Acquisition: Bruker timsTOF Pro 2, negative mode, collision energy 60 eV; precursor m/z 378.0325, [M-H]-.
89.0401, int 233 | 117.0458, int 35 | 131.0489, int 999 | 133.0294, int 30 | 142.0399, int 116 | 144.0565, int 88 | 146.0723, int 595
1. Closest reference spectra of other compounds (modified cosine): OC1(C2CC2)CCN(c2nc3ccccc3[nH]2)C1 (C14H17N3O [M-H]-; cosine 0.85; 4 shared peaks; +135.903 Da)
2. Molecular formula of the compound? C16H14ClN3O4S
3. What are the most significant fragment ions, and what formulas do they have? 146.0723 C8H8N3-, 144.0565 C8H6N3-, 117.0458 C7H5N2-, 89.0401 C7H5-
4. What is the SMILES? CNc1ccc(C#N)cc1NS(=O)(=O)c1cc(C(=O)O)cc(C)c1Cl
